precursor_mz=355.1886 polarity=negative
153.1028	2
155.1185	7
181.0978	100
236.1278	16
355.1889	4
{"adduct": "[M-H]-", "formula": "C18H24N6O2", "fragments": "181.0978 C9H13N2O2-, 155.1185 C8H15N2O-", "smiles": "O=C(CNC(=O)Nc1cn(Cc2ccccc2)nn1)NC1CCCCC1", "name": "2-{[(1-benzyl-1H-1,2,3-triazol-4-yl)carbamoyl]amino}-N-cyclohexylacetamide", "instrument": "Bruker timsTOF Pro 2", "collision_energy": "20 eV", "ccs": "193.5"}
